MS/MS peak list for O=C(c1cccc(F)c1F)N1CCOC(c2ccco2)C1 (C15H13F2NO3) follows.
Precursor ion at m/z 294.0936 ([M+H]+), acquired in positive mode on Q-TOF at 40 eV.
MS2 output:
mz = [185.041, 164.044, 141.015, 122.061, 113.020]
intensity = [2, 5, 100, 6, 16]
Ion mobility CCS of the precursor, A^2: 159.9
